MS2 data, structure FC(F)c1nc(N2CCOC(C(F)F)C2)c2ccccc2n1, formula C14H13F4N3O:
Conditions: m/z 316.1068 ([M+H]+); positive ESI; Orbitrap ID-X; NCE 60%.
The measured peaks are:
# Product m/z  norm. int.
74.0400  38
78.0150  24
128.0495  23
129.0448  45
134.0400  64
136.0568  23
141.0450  26
155.0604  120
159.0554  51
161.0510  999
168.0632  26
181.0574  76
182.0715  100
195.0736  29
202.0776  21
208.0683  67
212.0620  55
222.0841  28
232.0684  119
316.1069  98
